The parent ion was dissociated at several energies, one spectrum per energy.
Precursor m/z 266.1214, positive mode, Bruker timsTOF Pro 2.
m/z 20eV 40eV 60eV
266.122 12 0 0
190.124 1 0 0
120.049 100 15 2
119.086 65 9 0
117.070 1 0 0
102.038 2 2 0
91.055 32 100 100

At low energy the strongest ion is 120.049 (C4H10NOS+), but at high energy 91.055 (C7H7+) outgrows it.
Q: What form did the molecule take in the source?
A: [M+H]+
Q: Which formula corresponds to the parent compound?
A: C14H19NO2S
Q: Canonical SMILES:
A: c1cccc(C(CC)C(=O)N2CCS(=O)CC2)c1
Q: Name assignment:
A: 4-(2-phenylbutanoyl)-1lambda4-thiomorpholin-1-one
